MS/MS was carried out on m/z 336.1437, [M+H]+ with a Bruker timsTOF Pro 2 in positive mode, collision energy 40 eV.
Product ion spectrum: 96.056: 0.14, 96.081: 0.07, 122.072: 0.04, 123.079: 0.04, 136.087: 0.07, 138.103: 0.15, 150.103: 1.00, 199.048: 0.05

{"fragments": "199.048 C9H6F3N2+, 150.103 C8H12N3+, 138.103 C7H12N3+, 136.087 C7H10N3+, 96.056 C4H6N3+", "formula": "C16H16F3N5", "groups": "aniline nitrogen, nitrile, benzene ring, trifluoromethyl", "smiles": "N#Cc1cc(C(F)(F)F)ccc1NCc1nnc2n1CCCCC2"}
